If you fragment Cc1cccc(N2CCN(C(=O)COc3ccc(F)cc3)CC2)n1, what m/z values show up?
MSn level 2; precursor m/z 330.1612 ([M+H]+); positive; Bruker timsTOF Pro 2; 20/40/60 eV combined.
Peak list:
m/z: 92.0502 95.0298 121.0766 125.0402 133.0766 135.0921 178.1343 330.1624
Height: 16 6 47 6 33 22 6 100
